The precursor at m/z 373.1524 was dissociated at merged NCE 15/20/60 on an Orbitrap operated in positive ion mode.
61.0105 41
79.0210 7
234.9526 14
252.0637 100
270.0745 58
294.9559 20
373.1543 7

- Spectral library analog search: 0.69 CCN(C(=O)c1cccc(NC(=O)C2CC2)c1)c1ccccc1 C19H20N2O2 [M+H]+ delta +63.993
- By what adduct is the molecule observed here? [M+Na]+
- Formula: C21H22N2O3
- Which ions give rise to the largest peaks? 252.0637 C13H11NNaO3+
- What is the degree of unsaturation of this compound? 12
- Class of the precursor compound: Anilides
- List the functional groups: amide; benzene ring; pyridine
- Inferred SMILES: CCc1cccc2c1c(O)c(C(=O)N(CC)c1ccccc1)c(=O)n2C
- What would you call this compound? Paquinimod
